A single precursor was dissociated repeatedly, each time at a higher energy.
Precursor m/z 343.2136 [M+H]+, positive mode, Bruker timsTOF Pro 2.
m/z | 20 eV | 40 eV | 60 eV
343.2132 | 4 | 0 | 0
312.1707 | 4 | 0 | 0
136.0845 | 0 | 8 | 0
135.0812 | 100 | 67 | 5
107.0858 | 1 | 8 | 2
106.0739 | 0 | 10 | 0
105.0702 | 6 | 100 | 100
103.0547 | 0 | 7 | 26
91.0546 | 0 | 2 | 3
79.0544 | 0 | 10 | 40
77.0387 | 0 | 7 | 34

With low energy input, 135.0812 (C9H11O+) is the prominent product ion; with high energy input, 105.0702 (C8H9+) is.
FORMULA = C19H26N4O2
SMILES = COc1ccc(C)cc1CNC1CCC(=O)N(C)C1c1ccnn1C
